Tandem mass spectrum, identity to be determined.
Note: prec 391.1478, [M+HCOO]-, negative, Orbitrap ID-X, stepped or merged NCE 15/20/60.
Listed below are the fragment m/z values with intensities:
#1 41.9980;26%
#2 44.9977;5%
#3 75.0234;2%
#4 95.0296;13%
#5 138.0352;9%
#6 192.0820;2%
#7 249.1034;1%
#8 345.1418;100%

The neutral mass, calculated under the [M+HCOO]- assumption, is 391.1478 - 44.9982 = 346.1496 Da.
33 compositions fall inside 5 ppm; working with C19H20F2N2O2 (+0.9 ppm; RDBE 10).
What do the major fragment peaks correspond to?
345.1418 C19H19F2N2O2-, loss of formic acid from the adduct (CH2O2)
95.0296 C6H4F-, loss of C14H17FN2O4
41.9980 CNO-, loss of C19H21F2NO3; cyanate
Result: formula C19H20F2N2O2, SMILES CC(C)(CNC(=O)c1cccc(F)c1)CNC(=O)c1cccc(F)c1
